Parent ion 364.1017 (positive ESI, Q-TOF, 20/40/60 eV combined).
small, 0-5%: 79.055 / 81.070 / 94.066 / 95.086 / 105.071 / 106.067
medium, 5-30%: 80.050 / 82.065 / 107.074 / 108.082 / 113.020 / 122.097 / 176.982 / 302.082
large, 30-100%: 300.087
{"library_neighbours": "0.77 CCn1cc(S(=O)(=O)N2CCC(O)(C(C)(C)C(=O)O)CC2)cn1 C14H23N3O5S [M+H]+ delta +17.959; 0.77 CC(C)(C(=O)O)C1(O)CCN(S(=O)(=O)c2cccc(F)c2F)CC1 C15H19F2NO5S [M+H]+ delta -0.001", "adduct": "[M+H]+", "neutral_mass": "363.0952", "formula": "C15H19F2NO5S", "fragments": "300.087 C14H16F2NO2S+; 113.020 C6H3F2+; 80.050 C5H6N+", "rdbe": "6", "smiles": "CC(C)(C(=O)O)C1(O)CCN(S(=O)(=O)c2cc(F)cc(F)c2)CC1"}
